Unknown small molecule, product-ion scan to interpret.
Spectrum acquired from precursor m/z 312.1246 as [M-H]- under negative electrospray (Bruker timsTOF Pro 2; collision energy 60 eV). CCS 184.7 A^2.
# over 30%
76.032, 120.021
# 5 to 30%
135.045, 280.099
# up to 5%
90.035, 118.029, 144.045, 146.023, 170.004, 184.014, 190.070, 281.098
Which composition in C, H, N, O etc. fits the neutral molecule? C18H19NO4
Deduced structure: COC(=O)c1cccc(C(=O)Nc2cccc(C(C)OC)c2)c1
Name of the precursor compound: methyl 3-{[3-(1-methoxyethyl)phenyl]carbamoyl}benzoate
